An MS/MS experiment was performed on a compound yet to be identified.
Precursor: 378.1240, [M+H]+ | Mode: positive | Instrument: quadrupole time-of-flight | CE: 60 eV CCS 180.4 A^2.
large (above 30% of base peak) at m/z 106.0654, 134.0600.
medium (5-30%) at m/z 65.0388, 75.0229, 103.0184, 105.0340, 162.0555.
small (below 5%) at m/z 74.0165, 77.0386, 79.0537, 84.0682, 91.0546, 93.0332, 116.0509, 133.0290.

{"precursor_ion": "C16H20N5O4S+", "fragments": "162.0555 C9H8NO2+; 134.0600 C8H8NO+; 133.0290 C8H5O2+; 106.0654 C7H8N+; 105.0340 C7H5O+; 103.0184 C7H3O+; 77.0386 C6H5+; 75.0229 C6H3+", "formula": "C16H19N5O4S", "name": "N-methyl-3-[4-(1H-pyrazole-3-sulfonyl)piperazine-1-carbonyl]benzamide", "smiles": "CNC(=O)c1cccc(C(=O)N2CCN(S(=O)(=O)c3cc[nH]n3)CC2)c1"}
